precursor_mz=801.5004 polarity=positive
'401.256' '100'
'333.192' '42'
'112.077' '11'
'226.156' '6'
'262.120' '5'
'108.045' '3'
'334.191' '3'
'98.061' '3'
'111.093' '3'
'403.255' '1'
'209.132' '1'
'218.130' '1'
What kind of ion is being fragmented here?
[2M+H]+
Molecular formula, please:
C22H32N4O3
Structure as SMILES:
O=C(NCc1ccc(OC2CCCC2)nc1)C1CCN(C(=O)N2CCCC2)CC1
MS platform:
Bruker timsTOF Pro 2
CE:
20/40/60 eV combined
Collision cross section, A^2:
281.8
